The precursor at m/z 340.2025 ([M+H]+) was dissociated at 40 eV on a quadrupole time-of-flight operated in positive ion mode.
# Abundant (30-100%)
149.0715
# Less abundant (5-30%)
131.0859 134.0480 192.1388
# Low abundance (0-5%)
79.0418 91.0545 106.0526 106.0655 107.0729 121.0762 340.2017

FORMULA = C20H25N3O2
SMILES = N1(C(=O)NC(C)c2ccncc2)CCOC(CCc2ccccc2)C1
